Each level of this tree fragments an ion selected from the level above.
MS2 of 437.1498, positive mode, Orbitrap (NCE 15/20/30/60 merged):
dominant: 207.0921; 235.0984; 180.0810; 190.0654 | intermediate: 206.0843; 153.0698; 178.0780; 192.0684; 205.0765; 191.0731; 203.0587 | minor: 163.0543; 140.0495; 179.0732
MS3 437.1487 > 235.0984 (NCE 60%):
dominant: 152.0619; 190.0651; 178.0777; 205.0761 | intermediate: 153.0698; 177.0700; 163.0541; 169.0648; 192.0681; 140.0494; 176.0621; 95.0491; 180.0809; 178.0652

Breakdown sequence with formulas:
C22H22ClN6O2+ -(C8H11ClN2O2)-> C14H11N4+
1. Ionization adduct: [M+H]+
2. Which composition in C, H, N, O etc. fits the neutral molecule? C22H21ClN6O2
3. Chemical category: Benzene and substituted derivatives / Biphenyls and derivatives
4. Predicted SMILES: CCCCc1nc(Cl)c(C(=O)O)n1Cc1ccc(-c2ccccc2-c2nn[nH]n2)cc1
5. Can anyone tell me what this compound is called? Losartan carboxylic acid
